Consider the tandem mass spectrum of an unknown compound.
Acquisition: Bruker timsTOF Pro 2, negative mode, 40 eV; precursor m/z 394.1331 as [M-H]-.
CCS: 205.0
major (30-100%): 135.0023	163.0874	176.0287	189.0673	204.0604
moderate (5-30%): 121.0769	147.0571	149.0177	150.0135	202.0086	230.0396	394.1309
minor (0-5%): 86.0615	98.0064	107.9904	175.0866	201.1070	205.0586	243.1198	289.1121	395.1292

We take [M-H]-, so the intact neutral weighs 394.1331 + 1.0073 = 395.1404 Da.
127 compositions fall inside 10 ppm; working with C20H21N5O2S (-3.1 ppm; RDBE 13).
Fragment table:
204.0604 C10H10N3S-, loss of C10H10N2O2
189.0673 C10H9N2O2-, loss of C10H11N3S
176.0287 C8H6N3S-, loss of C12H14N2O2
163.0874 C9H11N2O-, loss of C11H9N3OS
135.0023 C6H3N2S-, loss of C14H17N3O2
Q: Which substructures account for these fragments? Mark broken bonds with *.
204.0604 *C1CCCN1c1ncnc2sccc12
189.0673 *C(=O)Nc1cc(NC(C)=O)ccc1C
176.0287 *CCN(*)c1ncnc2sccc12
163.0874 *Nc1cc(NC(C)=O)ccc1C
What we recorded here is N-(5-acetamido-2-methylphenyl)-1-{thieno[2,3-d]pyrimidin-4-yl}pyrrolidine-2-carboxamide, with formula C20H21N5O2S and SMILES C(C)(=O)Nc1ccc(C)c(NC(=O)C2CCCN2c2ncnc3sccc23)c1.
A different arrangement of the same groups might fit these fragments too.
